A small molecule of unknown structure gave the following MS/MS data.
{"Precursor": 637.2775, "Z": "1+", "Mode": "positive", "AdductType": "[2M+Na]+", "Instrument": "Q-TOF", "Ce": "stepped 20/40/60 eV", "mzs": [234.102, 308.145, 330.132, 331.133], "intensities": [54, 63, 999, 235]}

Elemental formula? C17H17N5O
Name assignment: 3-methyl-1-{[1-phenyl-3-(pyridin-4-yl)-1H-pyrazol-4-yl]methyl}urea
Give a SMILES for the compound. c1cc(-c2nn(-c3ccccc3)cc2CNC(=O)NC)ccn1
